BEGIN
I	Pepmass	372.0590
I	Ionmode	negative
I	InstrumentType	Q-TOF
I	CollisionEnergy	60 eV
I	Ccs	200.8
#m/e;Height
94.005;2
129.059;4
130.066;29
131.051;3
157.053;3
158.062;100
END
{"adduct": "[M-H]-", "neutral_mass": "373.0667", "precursor_ion": "C16H14N5O2S2-", "formula": "C16H15N5O2S2", "smiles": "CCSc1nnc(NC(=O)c2nn(-c3cccc(C)c3)ccc2=O)s1"}
